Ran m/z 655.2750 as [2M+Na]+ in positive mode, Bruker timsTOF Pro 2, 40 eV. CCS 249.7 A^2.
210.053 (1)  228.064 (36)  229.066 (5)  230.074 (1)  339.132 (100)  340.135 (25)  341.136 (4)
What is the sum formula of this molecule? C17H20N2O4
Fragment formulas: 339.132 C17H20N2NaO4+, 228.064 C11H11NNaO3+
What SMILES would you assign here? CC(=O)N1c2ccccc2CC1C(=O)N(CC(=O)O)CC1CC1
